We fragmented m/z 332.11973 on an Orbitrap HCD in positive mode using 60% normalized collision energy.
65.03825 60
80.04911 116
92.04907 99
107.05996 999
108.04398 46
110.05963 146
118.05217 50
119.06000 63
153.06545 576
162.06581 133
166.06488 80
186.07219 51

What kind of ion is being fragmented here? [M+H]+
neutral_monoisotopic_mass: 331.1132
Possible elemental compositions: C17H15F2N3O2 (-2.4 ppm), C11H23ClFN3O3S (-2.5 ppm), C12H24ClFNO4P (+2.7 ppm); 31 CHNOPSFCl formulas within 5 ppm
Neutral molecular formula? C17H15F2N3O2
Note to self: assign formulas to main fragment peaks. 186.07219 C9H10F2NO+, 162.06581 C8H8N3O+, 119.06000 C7H7N2+, 118.05217 C7H6N2+, 65.03825 C5H5+
Molecular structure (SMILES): c1ncc2ccc(C(=O)NC(C)c3cccc(OC(F)F)c3)cn12
